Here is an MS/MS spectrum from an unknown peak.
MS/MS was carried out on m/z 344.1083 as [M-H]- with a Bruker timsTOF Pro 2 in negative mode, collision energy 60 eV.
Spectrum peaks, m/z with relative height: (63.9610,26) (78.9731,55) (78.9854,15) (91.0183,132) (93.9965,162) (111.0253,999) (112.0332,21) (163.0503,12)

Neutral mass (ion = [M-H]-): 344.1083 + 1.0073 = 345.1156 Da.
Taking C14H20FN3O4S from the 73 candidates at 10 ppm (-0.8 ppm error, RDBE 6).
Key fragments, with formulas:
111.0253 C6H4FO-, loss of C8H15N3O3S
93.9965 CH4NO2S-, loss of C13H15FN2O2
91.0183 C6H3O-, loss of C8H16FN3O3S
78.9731 HNO2S-, loss of C14H18FN2O2
Rough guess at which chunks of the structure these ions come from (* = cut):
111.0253 *Oc1ccc(F)cc1
93.9965 *N(*)S(C)(=O)=O
91.0183 *Oc1ccc(*)cc1
The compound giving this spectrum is N-[2-(4-fluorophenoxy)ethyl]-4-methanesulfonylpiperazine-1-carboxamide, C14H20FN3O4S, SMILES CS(=O)(=O)N1CCN(C(=O)NCCOc2ccc(F)cc2)CC1.
